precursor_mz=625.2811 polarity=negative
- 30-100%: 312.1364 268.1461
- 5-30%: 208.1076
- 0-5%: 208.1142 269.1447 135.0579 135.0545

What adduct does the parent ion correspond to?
[2M-H]-
Neutral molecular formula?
C14H20FN3O4
Which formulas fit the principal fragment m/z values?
312.1364 C14H19FN3O4-, 208.1076 C10H14N3O2-
Functional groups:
carboxylic acid, carbamate, piperidine, pyrazole
Identify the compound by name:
3-{1-[(3-fluoropropoxy)carbonyl]piperidin-3-yl}-1-methyl-1H-pyrazole-5-carboxylic acid
Annotation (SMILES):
c1c(C2CCCN(C(=O)OCCCF)C2)nn(C)c1C(=O)O
MS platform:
Bruker timsTOF Pro 2
Which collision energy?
stepped 20/40/60 eV
Collision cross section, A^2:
245.1
